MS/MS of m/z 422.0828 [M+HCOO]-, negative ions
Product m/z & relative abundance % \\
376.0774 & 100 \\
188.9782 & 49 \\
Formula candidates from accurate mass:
C19H20ClNO3S (-1.7 ppm), C11H17FN7O3PS (+2.8 ppm), C14H23ClF3NOS2 (-4.2 ppm), C25H15NOS (-7.5 ppm), C13H20N3O6PS (+9.4 ppm); 138 CHNOPSFCl formulas within 10 ppm
Formula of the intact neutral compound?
C19H20ClNO3S
What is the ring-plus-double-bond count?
10
Structure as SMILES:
CS(=O)(=O)c1ccc(Cl)c(C(=O)NCC(c2ccccc2)C2CC2)c1
Instrument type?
Bruker timsTOF Pro 2
Collision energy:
20 eV
Collision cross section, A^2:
195.7
